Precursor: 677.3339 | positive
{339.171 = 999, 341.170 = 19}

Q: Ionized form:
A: [2M+H]+
Q: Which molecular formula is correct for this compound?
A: C20H22N2O3
Q: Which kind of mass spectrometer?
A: Bruker timsTOF Pro 2
Q: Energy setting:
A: 40 eV
Q: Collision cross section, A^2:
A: 251.4
